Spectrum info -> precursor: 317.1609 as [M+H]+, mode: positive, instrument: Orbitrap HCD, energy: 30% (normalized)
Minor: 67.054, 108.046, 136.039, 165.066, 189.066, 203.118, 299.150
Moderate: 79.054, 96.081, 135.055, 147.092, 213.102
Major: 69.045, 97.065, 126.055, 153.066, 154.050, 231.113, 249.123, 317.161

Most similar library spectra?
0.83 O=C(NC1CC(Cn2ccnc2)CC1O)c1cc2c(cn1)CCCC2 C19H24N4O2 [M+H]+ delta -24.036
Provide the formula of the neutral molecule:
C16H20N4O3
What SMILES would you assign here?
COc1cccc(C(=O)NC2CC(Cn3ccnc3)CC2O)n1
